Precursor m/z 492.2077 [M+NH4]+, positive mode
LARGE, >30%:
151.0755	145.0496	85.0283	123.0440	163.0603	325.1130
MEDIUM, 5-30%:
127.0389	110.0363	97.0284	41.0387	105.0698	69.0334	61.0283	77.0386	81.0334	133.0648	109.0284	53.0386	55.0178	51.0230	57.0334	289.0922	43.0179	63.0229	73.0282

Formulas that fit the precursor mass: C21H30O12 (+0.3 ppm), C22H29ClF2N2O5 (+1.2 ppm), C18H36ClN2O6PS (+3.9 ppm); 156 CHNOPSFCl formulas within 5 ppm. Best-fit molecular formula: C21H30O12. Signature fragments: 77.0386 = phenyl. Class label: Organic oxygen compounds > Organooxygen compounds > Carbohydrates and carbohydrate conjugates. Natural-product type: Shikimates and Phenylpropanoids / Phenylpropanoids (C6-C3). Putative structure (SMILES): C=CCc1ccc(OC2OC(CO)C(O)C(O)C2O)c(OC2OC(CO)C(O)C(O)C2O)c1. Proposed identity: 3,4-Dihydroxyallylbenzene 3,4-di-O-glucoside. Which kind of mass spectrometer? Orbitrap ID-X, MSn scans merged into one pseudo-MS2. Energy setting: NCE 15/20/40/60 merged.
